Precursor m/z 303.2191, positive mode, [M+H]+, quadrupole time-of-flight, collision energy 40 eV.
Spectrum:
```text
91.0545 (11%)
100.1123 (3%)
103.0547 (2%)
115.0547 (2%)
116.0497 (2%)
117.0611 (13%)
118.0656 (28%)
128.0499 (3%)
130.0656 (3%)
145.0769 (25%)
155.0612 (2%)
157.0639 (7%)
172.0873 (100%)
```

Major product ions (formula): 172.0873 C10H10N3+; 130.0656 C9H8N+; 118.0656 C8H8N+; 100.1123 C6H14N+; 91.0545 C7H7+. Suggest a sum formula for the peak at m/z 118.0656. C8H8N+. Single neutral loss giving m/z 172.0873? C7H17NO. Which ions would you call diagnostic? 91.0545 = benzyl/tropylium. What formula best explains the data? C17H26N4O. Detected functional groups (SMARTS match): methoxy; secondary amine; benzene ring. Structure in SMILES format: CCC(CC)(CNC(C)c1ccc(-n2cncn2)cc1)OC.
